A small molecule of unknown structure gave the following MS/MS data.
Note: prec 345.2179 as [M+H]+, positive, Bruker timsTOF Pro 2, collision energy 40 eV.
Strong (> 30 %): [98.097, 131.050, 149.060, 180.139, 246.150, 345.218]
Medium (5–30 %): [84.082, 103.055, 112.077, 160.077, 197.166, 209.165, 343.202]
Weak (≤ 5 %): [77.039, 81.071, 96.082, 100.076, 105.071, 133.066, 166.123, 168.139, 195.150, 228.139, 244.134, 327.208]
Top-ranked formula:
C20H28N2O3
Structure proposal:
O=C(O)c1ccccc1CCN1CCC(CN2CCCCC2=O)CC1
